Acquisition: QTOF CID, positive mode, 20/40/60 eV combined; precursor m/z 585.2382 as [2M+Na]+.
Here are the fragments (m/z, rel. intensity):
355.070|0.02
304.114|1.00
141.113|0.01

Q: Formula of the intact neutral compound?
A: C12H18F3NO3
Q: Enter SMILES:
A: COC(=O)C1(N(C)C(=O)CC(F)(F)F)CCCCC1
